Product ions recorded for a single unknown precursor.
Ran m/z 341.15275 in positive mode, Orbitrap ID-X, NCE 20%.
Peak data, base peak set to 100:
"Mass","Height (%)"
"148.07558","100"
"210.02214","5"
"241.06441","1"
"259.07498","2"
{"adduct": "[M+H]+", "formula": "C16H24N2O4S", "smiles": "C(=O)(O)CCc1cccc(NS(=O)(=O)N(C)C2CCCCC2)c1"}
